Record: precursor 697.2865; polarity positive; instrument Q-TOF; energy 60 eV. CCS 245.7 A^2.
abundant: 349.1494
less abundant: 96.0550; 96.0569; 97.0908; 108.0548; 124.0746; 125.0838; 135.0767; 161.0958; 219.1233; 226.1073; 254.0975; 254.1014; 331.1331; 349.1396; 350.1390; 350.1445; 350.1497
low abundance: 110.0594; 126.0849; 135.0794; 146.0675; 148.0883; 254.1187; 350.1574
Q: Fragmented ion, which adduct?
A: [2M+H]+
Q: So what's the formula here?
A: C17H18F2N4O2
Q: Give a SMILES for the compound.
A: O=C(COc1ccc(F)cc1F)N1CCC(Nc2cccnn2)CC1
